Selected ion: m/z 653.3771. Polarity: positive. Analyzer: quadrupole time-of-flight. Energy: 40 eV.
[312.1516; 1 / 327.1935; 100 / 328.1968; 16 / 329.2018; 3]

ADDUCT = [2M+H]+
FORMULA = C17H22N6O
FRAGMENTS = 327.1935 C17H23N6O+
